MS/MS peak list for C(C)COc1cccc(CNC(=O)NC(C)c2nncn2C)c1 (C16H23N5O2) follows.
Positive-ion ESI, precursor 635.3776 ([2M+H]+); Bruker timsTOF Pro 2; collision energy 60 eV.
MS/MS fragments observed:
- s above 30% of base peak: 84.055 [C3H6N3+]; 153.078 [C6H9N4O+]; 127.098 [C5H11N4+]
- m 5-30%: 110.072 [C5H8N3+]; 149.097 [C10H13O+]
